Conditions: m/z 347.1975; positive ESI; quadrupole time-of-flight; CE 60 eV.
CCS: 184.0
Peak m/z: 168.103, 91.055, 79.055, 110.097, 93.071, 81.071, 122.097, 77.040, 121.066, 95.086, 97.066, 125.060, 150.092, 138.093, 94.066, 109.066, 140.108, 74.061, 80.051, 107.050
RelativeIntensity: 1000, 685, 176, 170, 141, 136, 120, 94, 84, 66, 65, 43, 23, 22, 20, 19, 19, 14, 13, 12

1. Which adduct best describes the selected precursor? [M+H]+
2. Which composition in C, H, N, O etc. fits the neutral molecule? C19H26N2O4
3. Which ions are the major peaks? 168.103 C9H14NO2+, 110.097 C7H12N+, 93.071 C7H9+, 91.055 C7H7+, 79.055 C6H7+
4. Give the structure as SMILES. O=C(O)C12CCCC1CN(CC(=O)N(C)Cc1ccccc1OC)C2
